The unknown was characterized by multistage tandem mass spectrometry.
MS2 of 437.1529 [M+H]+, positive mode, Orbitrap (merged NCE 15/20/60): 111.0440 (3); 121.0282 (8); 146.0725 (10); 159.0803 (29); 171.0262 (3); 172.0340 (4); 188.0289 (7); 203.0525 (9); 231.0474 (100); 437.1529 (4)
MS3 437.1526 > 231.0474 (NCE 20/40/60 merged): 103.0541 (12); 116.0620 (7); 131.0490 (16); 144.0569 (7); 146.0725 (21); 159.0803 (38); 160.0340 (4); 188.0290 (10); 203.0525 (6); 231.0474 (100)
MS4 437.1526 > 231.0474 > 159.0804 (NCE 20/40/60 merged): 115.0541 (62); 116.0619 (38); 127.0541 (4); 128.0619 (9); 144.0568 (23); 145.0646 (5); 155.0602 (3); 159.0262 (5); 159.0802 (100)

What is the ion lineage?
C24H25N2O4S+ -(C11H14N2O2)-> C13H11O2S+ -(C2OS)-> C11H11O+
Formula: C24H24N2O4S
Smiles: COc1ccc(-c2cc(C(=O)N3CCN(C(=O)c4cccc(O)c4)CC3)sc2C)cc1
